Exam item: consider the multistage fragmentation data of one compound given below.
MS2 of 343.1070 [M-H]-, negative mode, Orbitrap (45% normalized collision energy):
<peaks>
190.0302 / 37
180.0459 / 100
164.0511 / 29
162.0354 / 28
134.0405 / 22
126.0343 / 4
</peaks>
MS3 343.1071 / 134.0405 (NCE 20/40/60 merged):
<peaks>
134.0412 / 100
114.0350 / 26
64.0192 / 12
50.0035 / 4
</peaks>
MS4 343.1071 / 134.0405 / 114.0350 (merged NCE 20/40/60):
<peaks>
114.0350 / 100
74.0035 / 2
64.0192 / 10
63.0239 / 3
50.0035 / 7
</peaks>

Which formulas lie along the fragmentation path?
C16H15F4N2O2-, minus C8H10F3NO2 gives C8H5FN-, minus FH gives C8H4N-
{"formula": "C16H16F4N2O2", "smiles": "O=C1Nc2ccc(F)cc2C1CC(=O)N1CCCC(C(F)(F)F)C1"}
